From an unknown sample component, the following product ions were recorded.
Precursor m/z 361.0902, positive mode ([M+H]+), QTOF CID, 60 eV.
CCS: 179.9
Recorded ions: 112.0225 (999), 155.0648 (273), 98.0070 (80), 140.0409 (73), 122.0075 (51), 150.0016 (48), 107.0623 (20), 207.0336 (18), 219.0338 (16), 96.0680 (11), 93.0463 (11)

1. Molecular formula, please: C15H16N6OS2
2. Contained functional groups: tertiary amine, thiophene, thiazole, pyrimidine
3. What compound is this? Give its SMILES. CN(CCc1nccs1)Cc1nnc2n(C)c(=O)c3sccc3n12
